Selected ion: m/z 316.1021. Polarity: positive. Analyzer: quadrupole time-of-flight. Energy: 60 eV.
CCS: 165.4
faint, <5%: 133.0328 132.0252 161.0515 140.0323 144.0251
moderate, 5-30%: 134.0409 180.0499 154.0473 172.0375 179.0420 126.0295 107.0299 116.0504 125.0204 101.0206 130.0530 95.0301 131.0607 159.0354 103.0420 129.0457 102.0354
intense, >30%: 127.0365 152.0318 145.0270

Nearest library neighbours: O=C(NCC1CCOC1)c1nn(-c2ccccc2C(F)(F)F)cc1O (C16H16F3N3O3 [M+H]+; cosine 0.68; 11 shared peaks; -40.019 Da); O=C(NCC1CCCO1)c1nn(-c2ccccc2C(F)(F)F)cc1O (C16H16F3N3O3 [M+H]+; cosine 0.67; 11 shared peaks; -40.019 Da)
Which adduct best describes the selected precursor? [M+H]+
Exact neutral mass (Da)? 315.0943
Formulas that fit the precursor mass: C12H12F3N5O2 (+1.6 ppm), C11H17ClF3N3O2 (-4.2 ppm), C8H19Cl2N7O2 (-9.2 ppm); 46 CHNOPSFCl formulas within 10 ppm
Predicted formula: C12H12F3N5O2
Fragmentation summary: 179.0420 C9H5F2N2+; 145.0270 C7H4F3+
Product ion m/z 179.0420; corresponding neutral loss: C3H8FN3O2
Double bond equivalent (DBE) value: 8
Groups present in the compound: urea; benzene ring; trifluoromethyl
Propose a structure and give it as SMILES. CCONC(=O)Nc1cn(-c2ccccc2C(F)(F)F)nn1
